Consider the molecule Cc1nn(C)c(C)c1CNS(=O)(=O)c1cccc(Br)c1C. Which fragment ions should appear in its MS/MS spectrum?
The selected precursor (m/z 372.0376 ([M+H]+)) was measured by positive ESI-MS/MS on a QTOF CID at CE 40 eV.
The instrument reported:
82.066:5 97.076:3[C5H9N2+] 107.060:2[C6H7N2+] 111.092:42[C6H11N2+] 121.077:2[C7H9N2+] 123.092:100[C7H11N2+] 124.087:12[C6H10N3+] 138.103:9[C7H12N3+] 139.111:4 168.965:37[C7H6Br+] 232.927:5[C7H6BrO2S+] 372.039:4[C14H19BrN3O2S+]
CCS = 174.7
